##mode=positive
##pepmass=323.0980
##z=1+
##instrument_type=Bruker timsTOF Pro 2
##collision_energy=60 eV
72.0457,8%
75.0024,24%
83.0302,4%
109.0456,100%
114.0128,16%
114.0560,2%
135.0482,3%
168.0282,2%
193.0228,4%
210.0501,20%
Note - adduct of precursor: [M+H]+. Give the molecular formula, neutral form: C14H15FN4O2S. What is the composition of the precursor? C14H16FN4O2S+. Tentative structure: CC(=O)NCCC(=O)Nc1nnc(Cc2ccccc2F)s1.
